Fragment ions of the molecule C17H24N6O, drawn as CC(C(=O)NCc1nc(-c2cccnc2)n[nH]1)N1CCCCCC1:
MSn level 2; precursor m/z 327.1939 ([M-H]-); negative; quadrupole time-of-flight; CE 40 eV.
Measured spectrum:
{327.1949, 22}; {174.0774, 81}; {169.1341, 100}; {158.0630, 6}; {158.0568, 19}; {145.0529, 3}
Collision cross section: 185.4
